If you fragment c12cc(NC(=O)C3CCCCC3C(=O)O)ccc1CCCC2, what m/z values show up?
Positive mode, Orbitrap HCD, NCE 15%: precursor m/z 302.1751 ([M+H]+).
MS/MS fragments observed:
148.112(77) = C10H14N+
155.070(10) = C8H11O3+
224.126(2)
284.165(100) = C18H22NO2+
302.175(30) = C18H24NO3+
